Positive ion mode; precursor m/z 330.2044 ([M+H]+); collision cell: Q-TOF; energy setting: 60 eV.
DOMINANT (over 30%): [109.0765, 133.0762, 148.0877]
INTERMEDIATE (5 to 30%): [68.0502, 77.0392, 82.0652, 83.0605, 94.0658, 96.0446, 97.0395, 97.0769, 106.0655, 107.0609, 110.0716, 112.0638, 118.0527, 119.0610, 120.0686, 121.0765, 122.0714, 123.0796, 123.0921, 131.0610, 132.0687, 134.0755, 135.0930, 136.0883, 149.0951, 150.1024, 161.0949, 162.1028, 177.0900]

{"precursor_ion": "C16H24N7O+", "formula": "C16H23N7O", "groups": "lactam; secondary amine; pyrazole", "smiles": "Cc1c(C2C(NCc3nc(C4CC4)n[nH]3)CC(=O)N2C)cnn1C"}
